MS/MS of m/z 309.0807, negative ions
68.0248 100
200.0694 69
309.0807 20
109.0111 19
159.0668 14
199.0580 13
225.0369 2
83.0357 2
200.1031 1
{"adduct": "[M-H]-", "neutral_mass": "310.0888", "candidate_formulas": "C16H14N4OS (-2.8 ppm), C9H16F5N2O2P (+3.3 ppm), C8H16ClFN8S (-3.7 ppm); 30 CHNOPSFCl formulas within 5 ppm", "formula": "C16H14N4OS", "precursor_ion": "C16H13N4OS-", "fragments": "200.0694 C10H8N4O-; 199.0580 C13H11S-; 109.0111 C6H5S-; 68.0248 C2H2N3-", "rdbe": "12", "groups": "amide, thioether, benzene ring", "smiles": "O=C(Nn1cnnc1)C(Sc1ccccc1)c1ccccc1", "name": "2-phenyl-2-(phenylsulfanyl)-N-(4H-1,2,4-triazol-4-yl)acetamide", "instrument": "Orbitrap ID-X", "collision_energy": "30% (normalized)"}
